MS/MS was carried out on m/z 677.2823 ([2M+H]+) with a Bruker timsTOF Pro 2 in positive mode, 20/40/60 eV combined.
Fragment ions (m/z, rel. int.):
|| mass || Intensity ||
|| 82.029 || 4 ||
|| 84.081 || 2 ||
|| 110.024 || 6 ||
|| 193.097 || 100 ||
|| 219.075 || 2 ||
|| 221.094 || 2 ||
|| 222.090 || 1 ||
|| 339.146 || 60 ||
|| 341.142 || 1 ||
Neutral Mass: 338.1379
Precursor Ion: C36H37N8O6+
Fragments: 339.146 C18H19N4O3+; 193.097 C10H13N2O2+; 110.024 C5H4NO2+
Formula: C18H18N4O3
Rdbe: 12
Groups: amide; benzene ring; piperidine
Smiles: c1cccc(-c2noc(C3CCCCN3C(=O)c3cc(C)no3)n2)c1
